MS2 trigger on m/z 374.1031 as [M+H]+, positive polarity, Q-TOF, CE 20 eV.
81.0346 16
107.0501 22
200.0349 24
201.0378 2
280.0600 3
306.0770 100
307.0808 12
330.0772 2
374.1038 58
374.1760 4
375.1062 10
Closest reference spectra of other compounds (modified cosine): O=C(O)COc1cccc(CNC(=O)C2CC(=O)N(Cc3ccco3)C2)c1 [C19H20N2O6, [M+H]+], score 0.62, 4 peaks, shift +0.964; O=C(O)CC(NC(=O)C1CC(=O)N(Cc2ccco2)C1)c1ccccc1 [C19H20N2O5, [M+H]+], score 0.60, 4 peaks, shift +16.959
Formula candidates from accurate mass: C22H15NO5 (+2.1 ppm), C11H18ClF6N3O2 (-9.0 ppm), C10H12F5N7O3 (+9.8 ppm); 121 CHNOPSFCl formulas within 10 ppm
Formula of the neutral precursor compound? C22H15NO5
Precursor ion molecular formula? C22H16NO5+
Enter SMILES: O=C1c2oc3ccccc3c(=O)c2C(c2cccc(O)c2)N1Cc1ccco1
